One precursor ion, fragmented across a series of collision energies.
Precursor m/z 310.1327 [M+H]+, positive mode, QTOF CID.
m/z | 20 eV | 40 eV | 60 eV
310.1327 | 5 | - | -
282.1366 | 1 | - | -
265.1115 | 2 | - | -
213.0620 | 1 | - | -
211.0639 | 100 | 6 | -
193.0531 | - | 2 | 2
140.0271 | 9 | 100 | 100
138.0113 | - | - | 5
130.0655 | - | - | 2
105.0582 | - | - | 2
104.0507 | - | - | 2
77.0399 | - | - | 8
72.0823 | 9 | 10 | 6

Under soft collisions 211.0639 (C10H12ClN2O+) leads; under hard collisions 140.0271 (C7H7ClN+) leads.
{"formula": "C15H20ClN3O2", "smiles": "c1cccc(N2CCC(NC(=O)C(N)C(C)C)C2=O)c1Cl", "name": "(2S)-2-amino-N-[1-(2-chlorophenyl)-2-oxopyrrolidin-3-yl]-3-methylbutanamide"}
